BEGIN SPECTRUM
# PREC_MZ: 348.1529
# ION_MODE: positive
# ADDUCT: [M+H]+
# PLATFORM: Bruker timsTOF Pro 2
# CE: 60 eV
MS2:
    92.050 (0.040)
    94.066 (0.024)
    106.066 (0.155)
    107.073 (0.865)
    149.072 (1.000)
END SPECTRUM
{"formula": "C18H19F2N3O2", "fragments": "149.072 C8H9N2O+, 107.073 C7H9N+, 106.066 C7H8N+", "smiles": "Cc1ccc(CNC(=O)N2CCOC(c3ccc(F)c(F)c3)C2)cn1", "name": "2-(3,4-difluorophenyl)-N-[(6-methylpyridin-3-yl)methyl]morpholine-4-carboxamide"}
